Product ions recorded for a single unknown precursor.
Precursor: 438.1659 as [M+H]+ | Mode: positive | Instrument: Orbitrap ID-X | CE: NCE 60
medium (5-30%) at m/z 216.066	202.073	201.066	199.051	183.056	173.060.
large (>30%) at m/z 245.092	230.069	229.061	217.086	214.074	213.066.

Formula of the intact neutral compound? C23H23N3O6. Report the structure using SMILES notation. c1cc(-c2ccc(OC)c(OC)c2)nn(CC(=O)NC(Cc2ccccc2)C(=O)O)c1=O.
